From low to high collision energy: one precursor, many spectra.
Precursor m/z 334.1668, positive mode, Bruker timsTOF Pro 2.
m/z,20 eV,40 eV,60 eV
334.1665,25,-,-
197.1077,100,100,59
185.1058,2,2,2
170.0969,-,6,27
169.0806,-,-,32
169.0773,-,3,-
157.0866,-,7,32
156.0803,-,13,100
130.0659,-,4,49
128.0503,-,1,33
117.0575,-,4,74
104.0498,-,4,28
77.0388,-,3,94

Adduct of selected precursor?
[M+H]+
Top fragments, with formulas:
197.1077 C13H13N2+; 104.0498 C7H6N+; 77.0388 C6H5+
Formula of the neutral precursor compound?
C19H19N5O
Identify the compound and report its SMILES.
Cc1cc(C(=O)NCc2nn(-c3ccccc3)c3c2CCC3)ncn1
